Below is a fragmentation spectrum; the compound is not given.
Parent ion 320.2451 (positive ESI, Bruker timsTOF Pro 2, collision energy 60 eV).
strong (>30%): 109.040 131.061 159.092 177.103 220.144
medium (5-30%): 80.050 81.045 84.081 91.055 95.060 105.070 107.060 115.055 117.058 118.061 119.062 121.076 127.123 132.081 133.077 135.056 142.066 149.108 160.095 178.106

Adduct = [M+H]+
Formula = C17H29N5O
Groups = amide; tertiary amine; piperazine; pyrazole
Smiles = C1CCCCC1c1n[nH]cc1C(=O)NCCN1CCN(C)CC1
Name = 3-cyclohexyl-N-[2-(4-methylpiperazin-1-yl)ethyl]-1H-pyrazole-4-carboxamide
